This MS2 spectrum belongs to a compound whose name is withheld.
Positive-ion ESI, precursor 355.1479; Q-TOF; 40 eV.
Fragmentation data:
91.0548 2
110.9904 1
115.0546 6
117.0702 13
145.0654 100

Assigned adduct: [M+H]+. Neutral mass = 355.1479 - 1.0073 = 354.1406 Da.
Taking C20H22N2O2S from the 78 candidates at 10 ppm (+1.2 ppm error, RDBE 11).
Can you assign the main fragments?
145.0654 C10H9O+, loss of C10H14N2OS
117.0702 C9H9+, loss of C11H14N2O2S
115.0546 C9H7+, loss of C11H16N2O2S
Bond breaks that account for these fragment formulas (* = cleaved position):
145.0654 *C(=O)c1ccc2c(c1)CCC2
117.0702 *c1ccc2c(c1)CCC2
115.0546 *c1ccc2c(c1)CCC2
Output: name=1-(2,3-dihydro-1H-indene-5-carbonyl)-4-(thiophene-2-carbonyl)-1,4-diazepane; formula=C20H22N2O2S; smiles=O=C(c1ccc2c(c1)CCC2)N1CCCN(C(=O)c2cccs2)CC1
